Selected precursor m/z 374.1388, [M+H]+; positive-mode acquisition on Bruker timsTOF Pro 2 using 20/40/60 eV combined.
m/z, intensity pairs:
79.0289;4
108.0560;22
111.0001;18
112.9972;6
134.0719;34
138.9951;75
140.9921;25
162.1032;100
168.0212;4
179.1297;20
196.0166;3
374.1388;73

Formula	C18H20ClN5O2
Smiles	O=C(CNC(=O)c1ccccc1Cl)NC1CCCN(c2ncccn2)C1
